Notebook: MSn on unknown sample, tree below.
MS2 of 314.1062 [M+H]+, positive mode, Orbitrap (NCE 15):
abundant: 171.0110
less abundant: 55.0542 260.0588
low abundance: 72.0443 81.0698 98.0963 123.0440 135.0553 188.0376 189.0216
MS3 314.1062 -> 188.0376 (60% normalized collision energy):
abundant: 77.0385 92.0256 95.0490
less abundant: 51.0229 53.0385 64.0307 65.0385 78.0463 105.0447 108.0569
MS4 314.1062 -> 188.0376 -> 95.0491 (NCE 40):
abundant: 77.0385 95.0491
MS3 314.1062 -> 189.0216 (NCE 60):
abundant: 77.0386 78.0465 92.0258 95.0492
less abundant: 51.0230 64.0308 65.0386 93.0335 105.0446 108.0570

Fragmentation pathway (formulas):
C14H20NO5S+ -(C7H10O2)-> C7H10NO3S+ -(CH3NO2S)-> C6H7O+
C14H20NO5S+ -(C7H11NO)-> C7H9O4S+
Formula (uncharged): C14H19NO5S. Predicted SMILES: COc1ccc(S(=O)(=O)NC(=O)C(C)OCC2CC2)cc1.
